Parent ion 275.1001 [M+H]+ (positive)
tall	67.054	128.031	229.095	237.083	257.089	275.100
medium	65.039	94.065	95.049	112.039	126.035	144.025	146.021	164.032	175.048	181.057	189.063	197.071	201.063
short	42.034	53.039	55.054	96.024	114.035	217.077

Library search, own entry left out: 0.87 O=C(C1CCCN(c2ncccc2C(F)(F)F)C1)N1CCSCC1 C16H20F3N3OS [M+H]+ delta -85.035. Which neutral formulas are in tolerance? C12H13F3N2O2 (-0.3 ppm), C10H10N8O2 (+0.6 ppm), C17H16ClF (+1.3 ppm), C7H14ClF3N6 (+2.8 ppm), C14H17ClF2O (-2.8 ppm); 15 CHNOPSFCl formulas within 5 ppm. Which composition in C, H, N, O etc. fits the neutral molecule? C12H13F3N2O2. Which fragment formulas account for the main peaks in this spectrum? 257.089 C12H12F3N2O+, 237.083 C12H11F2N2O+, 229.095 C11H12F3N2+. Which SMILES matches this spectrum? O=C(O)C1CCCN(c2ncccc2C(F)(F)F)C1. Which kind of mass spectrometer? Orbitrap ID-X, MSn scans merged into one pseudo-MS2. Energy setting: NCE 20/30/40/60 merged.
